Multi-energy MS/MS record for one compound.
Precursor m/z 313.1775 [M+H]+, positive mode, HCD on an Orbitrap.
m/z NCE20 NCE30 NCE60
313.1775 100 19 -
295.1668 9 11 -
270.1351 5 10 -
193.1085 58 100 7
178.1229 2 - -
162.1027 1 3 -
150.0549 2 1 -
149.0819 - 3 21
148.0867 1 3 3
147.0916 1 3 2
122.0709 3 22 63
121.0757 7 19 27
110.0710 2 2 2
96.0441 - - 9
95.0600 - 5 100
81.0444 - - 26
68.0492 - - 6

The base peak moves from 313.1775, C16H21N6O+, at the lowest energy to 95.0600, C5H7N2+, at the highest.
{"formula": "C16H20N6O", "smiles": "CNc1nc(C)cc(C(=O)N2CCN(c3ccccn3)CC2)n1"}
